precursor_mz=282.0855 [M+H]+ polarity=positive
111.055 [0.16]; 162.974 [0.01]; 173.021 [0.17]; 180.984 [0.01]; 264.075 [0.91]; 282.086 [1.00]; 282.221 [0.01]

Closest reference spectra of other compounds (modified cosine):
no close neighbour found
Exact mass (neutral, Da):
281.0776
Determine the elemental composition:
C13H10F3N3O
Into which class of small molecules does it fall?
Trifluoromethylbenzenes
Q: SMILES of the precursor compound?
Nc1ccc(NC(=O)c2ccc(C(F)(F)F)cc2)nc1
Proposed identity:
TFAP
Which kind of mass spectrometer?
Orbitrap ID-X
Which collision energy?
NCE 20%
